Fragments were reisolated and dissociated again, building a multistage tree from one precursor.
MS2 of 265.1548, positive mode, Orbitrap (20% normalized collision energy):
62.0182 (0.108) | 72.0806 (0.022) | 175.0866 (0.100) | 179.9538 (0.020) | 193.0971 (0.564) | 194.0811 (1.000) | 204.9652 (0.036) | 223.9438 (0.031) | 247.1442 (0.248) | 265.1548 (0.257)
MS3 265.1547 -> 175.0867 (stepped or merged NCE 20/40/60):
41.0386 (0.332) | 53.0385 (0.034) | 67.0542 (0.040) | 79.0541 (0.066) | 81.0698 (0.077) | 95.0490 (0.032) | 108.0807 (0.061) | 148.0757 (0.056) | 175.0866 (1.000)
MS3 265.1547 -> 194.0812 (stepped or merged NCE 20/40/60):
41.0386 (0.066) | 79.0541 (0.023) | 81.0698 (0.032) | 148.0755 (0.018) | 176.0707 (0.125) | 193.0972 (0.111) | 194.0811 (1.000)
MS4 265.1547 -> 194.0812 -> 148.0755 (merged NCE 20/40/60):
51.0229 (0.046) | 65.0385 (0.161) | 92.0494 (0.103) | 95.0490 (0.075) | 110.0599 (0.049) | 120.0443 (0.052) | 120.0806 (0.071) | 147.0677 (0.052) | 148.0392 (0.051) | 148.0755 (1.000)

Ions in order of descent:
C14H21N2O3+ -(C4H10O2)-> C10H11N2O+
C14H21N2O3+ -(C4H9N)-> C10H12NO3+ -(CH2O2)-> C9H10NO+
What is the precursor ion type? [M+H]+
What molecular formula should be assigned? C14H20N2O3
Inferred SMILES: Cc1cc(=O)c(C(=O)NC(C)(C)CO)cn1C1CC1
